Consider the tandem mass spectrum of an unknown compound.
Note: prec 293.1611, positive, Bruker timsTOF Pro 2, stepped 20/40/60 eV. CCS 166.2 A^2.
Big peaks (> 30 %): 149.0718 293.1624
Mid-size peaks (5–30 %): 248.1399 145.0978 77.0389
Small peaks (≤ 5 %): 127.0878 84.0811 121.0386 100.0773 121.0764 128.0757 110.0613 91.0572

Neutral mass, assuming [M+H]+: 293.1611 - 1.0073 = 292.1538 Da.
Within 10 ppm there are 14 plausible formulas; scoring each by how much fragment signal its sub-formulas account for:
C14H20N4O3 +1.0 ppm, 97%
C11H21FN4O4 -2.9 ppm, 26%
C8H21N8O2P +4.5 ppm, 30%
C12H17FN8 -7.5 ppm, 80%
m/z 248.1399 -> C13H18N3O2+ (from C14H20N4O3); no match within C12H17FN8.
Fragment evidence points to C14H20N4O3; deviation +1.0 ppm, 7 rings plus double bonds.
Can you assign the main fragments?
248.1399 C13H18N3O2+, loss of formamide (or NH3 + CO) (CH3NO)
149.0718 C8H9N2O+, loss of C6H12N2O2
145.0978 C6H13N2O2+, loss of C8H8N2O
127.0878 C6H11N2O+, loss of C8H10N2O2
84.0811 C5H10N+, loss of C9H11N3O3; tetrahydropyridinium (piperidine type)
77.0389 C6H5+, loss of C8H16N4O3
Here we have 3-hydroxy-1-(4,5,6,7-tetrahydro-2H-indazole-3-carbonyl)piperidine-3-carboxamide, C14H20N4O3, whose SMILES is NC(=O)C1(O)CCCN(C(=O)c2[nH]nc3c2CCCC3)C1.
